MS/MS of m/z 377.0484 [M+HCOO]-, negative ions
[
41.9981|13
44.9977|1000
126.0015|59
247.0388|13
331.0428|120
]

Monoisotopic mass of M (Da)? 332.0499. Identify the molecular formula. C15H13ClN4OS. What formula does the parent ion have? C16H14ClN4O3S-. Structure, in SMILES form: O=C(NCc1cn(Cc2ccccc2Cl)nn1)c1cccs1. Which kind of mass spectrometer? Orbitrap ID-X. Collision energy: NCE 20%.
